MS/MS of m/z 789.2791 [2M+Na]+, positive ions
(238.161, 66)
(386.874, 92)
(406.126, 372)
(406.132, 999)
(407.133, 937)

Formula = C21H19F2N3O2
Precursor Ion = C42H38F4N6NaO4+
Instrument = Bruker timsTOF Pro 2
Collision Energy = 60 eV
Ccs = 263.8
